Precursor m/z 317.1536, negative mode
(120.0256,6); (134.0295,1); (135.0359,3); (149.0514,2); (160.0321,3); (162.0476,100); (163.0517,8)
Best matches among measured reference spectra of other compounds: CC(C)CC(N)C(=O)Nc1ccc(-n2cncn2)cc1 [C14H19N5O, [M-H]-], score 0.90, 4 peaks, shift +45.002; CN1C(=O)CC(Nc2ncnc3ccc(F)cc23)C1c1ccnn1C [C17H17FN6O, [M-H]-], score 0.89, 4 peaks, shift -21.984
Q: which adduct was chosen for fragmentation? [M-H]-
If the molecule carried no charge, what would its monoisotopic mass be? 318.1604
Formula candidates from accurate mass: C17H22F4O (+0.6 ppm), C15H19FN6O (+1.4 ppm), C10H25F2N4O3P (-7.4 ppm); 34 CHNOPSFCl formulas within 10 ppm
MolecularFormula: C15H19FN6O
Precursor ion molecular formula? C15H18FN6O-
Sum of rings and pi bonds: 9
Substructures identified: amide, aniline nitrogen, benzene ring, aryl fluoride
Give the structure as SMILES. CC(C)n1nnnc1-c1ccc(NCC(=O)NC2CC2)cc1F
MS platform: Bruker timsTOF Pro 2
Energy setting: 40 eV
Collision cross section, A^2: 182.6
